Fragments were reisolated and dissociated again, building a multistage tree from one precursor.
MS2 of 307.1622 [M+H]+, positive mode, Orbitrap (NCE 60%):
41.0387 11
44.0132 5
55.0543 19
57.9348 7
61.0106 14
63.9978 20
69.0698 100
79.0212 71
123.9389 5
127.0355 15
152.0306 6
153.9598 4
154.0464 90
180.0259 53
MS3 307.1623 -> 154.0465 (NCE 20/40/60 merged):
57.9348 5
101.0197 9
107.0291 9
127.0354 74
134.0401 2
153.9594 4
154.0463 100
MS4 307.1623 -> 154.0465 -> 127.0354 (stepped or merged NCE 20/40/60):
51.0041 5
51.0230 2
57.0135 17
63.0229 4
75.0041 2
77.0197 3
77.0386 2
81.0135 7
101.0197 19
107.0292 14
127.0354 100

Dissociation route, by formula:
C17H21F2N2O+ -(C9H15NO)-> C8H6F2N+ -(CHN)-> C7H5F2+
1. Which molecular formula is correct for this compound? C17H20F2N2O
2. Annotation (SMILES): CC1(C)CCC(NC(=O)c2cc3c(F)cc(F)cc3[nH]2)CC1
